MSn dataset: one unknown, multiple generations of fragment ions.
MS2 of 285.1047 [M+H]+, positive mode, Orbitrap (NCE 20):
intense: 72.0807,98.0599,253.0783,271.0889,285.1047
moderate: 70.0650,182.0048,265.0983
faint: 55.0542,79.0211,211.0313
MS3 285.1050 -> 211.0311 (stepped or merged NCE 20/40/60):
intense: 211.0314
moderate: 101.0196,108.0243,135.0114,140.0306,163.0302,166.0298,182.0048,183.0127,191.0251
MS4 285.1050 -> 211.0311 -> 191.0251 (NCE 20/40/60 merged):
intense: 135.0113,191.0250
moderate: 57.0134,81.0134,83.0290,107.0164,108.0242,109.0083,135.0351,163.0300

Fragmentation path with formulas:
C13H15F2N2O3+ -(C4H10O)-> C9H5F2N2O2+ -(FH)-> C9H4FN2O2+
FORMULA: C13H14F2N2O3
SMILES: COC(=O)c1c(F)ccc(NC(=O)N2CCCC2)c1F
